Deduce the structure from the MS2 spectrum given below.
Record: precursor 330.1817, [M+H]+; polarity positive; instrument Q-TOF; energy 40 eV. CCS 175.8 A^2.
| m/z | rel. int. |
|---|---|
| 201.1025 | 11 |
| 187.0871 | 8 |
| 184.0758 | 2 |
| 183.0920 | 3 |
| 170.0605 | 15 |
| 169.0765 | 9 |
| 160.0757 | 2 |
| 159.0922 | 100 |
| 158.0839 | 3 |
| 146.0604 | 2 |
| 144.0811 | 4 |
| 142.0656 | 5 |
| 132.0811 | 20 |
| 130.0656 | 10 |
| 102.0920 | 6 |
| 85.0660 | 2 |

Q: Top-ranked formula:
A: C18H23N3O3
Q: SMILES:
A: CC(=O)NC(Cc1c[nH]c2ccccc12)C(=O)NCC1CCOC1
